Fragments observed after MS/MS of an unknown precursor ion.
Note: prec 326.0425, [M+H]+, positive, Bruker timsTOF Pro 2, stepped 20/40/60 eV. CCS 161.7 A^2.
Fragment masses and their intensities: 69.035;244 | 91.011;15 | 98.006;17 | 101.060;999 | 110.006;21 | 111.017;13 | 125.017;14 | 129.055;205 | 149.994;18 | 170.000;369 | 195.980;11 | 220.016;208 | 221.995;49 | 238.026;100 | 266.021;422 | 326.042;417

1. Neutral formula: C10H10F3N3O4S
2. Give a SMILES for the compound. COC(=O)C1CCC(C(=O)Nc2nnc(C(F)(F)F)s2)O1
